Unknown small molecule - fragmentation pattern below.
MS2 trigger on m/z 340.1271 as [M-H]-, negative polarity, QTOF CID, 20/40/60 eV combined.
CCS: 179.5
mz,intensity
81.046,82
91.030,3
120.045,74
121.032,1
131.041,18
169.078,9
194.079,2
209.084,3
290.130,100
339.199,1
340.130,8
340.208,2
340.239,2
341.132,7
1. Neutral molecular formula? C19H17F2N3O
2. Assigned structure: O=C(NC(Cc1nccn1C(F)F)c1ccccc1)c1ccccc1
